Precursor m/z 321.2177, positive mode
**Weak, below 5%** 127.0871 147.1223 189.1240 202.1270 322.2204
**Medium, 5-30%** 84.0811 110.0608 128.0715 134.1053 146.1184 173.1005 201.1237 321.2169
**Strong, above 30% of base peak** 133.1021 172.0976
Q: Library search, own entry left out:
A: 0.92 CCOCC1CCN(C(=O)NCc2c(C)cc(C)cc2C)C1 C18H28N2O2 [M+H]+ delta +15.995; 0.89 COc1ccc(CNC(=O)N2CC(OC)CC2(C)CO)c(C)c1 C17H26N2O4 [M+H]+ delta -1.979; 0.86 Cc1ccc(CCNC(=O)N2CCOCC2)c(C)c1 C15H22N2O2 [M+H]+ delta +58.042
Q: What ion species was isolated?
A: [M+H]+
Q: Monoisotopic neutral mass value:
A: 320.2100
Q: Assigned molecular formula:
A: C18H28N2O3
Q: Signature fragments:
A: 84.0811 = tetrahydropyridinium (piperidine type)
Q: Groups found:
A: alcohol, urea, benzene ring, piperidine
Q: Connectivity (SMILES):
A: Cc1cc(C)c(CNC(=O)N2CCCC(OCCO)C2)c(C)c1
Q: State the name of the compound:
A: 3-(2-hydroxyethoxy)-N-[(2,4,6-trimethylphenyl)methyl]piperidine-1-carboxamide
Q: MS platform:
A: Bruker timsTOF Pro 2
Q: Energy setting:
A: 20 eV
Q: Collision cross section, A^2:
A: 175.6
